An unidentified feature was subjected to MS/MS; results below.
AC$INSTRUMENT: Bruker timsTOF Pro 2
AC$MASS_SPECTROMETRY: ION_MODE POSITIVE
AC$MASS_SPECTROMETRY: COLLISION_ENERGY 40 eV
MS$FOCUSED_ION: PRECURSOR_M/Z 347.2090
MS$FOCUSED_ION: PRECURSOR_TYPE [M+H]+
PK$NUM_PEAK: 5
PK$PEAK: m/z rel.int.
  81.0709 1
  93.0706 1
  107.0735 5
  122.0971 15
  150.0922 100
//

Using [M+H]+, the arithmetic 347.2090 - 1.0073 gives 346.2017 Da for M.
The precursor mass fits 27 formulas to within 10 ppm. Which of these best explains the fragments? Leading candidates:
C15H27FN4O4 +0.3 ppm, 100%
C16H31N2O4P -1.2 ppm, 100%
C11H26N10OS +1.6 ppm, 100%
C18H26N4O3 +3.6 ppm, 100%
C23H26N2O -8.1 ppm, 100%
Fragment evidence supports C18H26N4O3 and C23H26N2O equally; accepted formula C18H26N4O3 at +3.6 ppm with RDBE 8.
What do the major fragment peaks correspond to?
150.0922 C9H12NO+, loss of C9H15N3O2
122.0971 C8H12N+, loss of C10H15N3O3
107.0735 C7H9N+, loss of C11H18N3O3
Structural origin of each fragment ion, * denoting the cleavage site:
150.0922 *Cc1c(C)cc(OC)nc1C
122.0971 *Cc1c(C)cc(*)nc1C
107.0735 *c1cc(C)c(*)c(C)n1
The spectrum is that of 1-[(6-methoxy-2,4-dimethylpyridin-3-yl)methyl]-3-[(3-methyl-1,2,4-oxadiazol-5-yl)methyl]piperidin-3-ol, C18H26N4O3, SMILES COc1cc(C)c(CN2CCCC(O)(Cc3nc(C)no3)C2)c(C)n1.
